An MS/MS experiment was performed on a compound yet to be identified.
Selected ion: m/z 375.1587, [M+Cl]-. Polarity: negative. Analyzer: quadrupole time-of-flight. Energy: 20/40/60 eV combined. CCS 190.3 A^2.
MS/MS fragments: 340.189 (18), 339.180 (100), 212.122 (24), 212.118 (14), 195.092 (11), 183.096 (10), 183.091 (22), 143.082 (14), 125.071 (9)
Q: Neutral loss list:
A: Cl (a chlorine radical) to 340.189, ClH (hydrogen chloride) to 339.180
Q: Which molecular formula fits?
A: C19H24N4O2
Q: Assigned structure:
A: C1CCC(c2nc(-c3ccccc3)c[nH]2)N1C(=O)CCC(=O)NCC
Q: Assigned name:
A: N-ethyl-4-oxo-4-[2-(4-phenyl-1H-imidazol-2-yl)pyrrolidin-1-yl]butanamide
